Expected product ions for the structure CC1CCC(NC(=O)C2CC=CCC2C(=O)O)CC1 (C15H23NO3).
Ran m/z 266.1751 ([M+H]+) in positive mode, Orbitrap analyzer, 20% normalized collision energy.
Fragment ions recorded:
peak_mz, rel. int. %
248.1642, 100
152.0705, 44
266.1746, 26
97.1011, 13
114.1277, 11
153.0545, 4
81.0698, 4
